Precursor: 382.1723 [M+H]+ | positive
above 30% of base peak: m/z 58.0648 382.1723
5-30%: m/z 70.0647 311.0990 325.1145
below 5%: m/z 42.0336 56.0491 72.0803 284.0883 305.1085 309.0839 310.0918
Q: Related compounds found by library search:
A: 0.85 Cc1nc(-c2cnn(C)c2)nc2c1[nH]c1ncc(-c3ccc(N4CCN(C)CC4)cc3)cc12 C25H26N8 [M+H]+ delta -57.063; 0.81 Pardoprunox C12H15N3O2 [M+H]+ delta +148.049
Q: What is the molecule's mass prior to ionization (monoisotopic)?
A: 381.1653
Q: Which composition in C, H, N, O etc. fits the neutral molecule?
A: C22H21F2N3O
Q: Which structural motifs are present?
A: phenol, tertiary amine, aniline nitrogen, benzene ring, pyridine, piperazine, aryl fluoride
Q: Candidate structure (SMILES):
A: CN1CCN(c2ccc(-c3ccncc3-c3cc(F)c(O)c(F)c3)cc2)CC1
Q: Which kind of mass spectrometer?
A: Orbitrap ID-X
Q: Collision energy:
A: NCE 20/45/60 merged
